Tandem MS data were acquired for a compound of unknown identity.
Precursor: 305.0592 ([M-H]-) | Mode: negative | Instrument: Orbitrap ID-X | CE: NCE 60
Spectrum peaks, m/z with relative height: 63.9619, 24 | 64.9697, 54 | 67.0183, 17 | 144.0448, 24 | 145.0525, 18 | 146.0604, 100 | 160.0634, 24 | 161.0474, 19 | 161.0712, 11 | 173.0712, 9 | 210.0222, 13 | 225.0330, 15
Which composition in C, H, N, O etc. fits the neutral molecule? C14H14N2O4S
Give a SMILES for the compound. O=C1CCc2cc(S(=O)(=O)NCc3ccco3)ccc2N1
